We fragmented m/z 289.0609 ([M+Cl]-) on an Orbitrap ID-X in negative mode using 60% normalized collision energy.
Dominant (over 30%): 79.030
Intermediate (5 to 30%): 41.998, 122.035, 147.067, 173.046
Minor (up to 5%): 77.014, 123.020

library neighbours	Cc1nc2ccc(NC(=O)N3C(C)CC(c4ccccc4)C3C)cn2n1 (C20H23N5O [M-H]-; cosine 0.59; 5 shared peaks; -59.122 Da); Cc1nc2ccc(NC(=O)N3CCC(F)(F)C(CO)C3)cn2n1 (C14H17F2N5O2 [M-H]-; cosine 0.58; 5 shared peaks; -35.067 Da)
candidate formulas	C8H15FN2O6 (+0.3 ppm), C12H10N6O (-0.4 ppm), C9H19FN2OS2 (-3.1 ppm), C10H20FO2PS (+3.7 ppm), C7H10F4N6 (+4.7 ppm); 13 CHNOPSFCl formulas within 5 ppm
formula	C12H10N6O
name	N-{2-methyl-[1,2,4]triazolo[1,5-a]pyridin-6-yl}pyrimidine-5-carboxamide
smiles	Cc1nc2ccc(NC(=O)c3cncnc3)cn2n1
